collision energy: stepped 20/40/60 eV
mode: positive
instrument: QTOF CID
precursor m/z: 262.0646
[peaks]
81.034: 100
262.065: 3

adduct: [M+H]+
formula: C12H11N3O2S
smiles: Cc1ccsc1-c1nnc(NCc2ccco2)o1
